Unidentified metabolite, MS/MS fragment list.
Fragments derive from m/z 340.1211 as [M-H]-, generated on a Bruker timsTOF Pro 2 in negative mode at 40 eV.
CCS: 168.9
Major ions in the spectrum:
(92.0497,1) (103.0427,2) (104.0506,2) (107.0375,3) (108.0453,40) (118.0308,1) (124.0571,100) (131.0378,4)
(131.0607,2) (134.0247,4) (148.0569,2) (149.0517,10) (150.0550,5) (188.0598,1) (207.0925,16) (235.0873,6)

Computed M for [M-H]-: 340.1211 + 1.0073 = 341.1284
formula_candidates=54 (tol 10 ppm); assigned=C17H16FN5O2; error=-1.3 ppm; rdbe=12
Peak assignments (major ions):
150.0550 C8H8NO2-, loss of C9H7FN4
134.0247 C7H4NO2-, loss of C10H11FN4
108.0453 C6H6NO-, loss of C11H9FN4O
Final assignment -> N-(2-{[1-(2-fluoro-5-methylphenyl)-1H-1,2,3,4-tetrazol-5-yl]methoxy}phenyl)acetamide, C17H16FN5O2, c1(COc2ccccc2NC(C)=O)nnnn1-c1cc(C)ccc1F
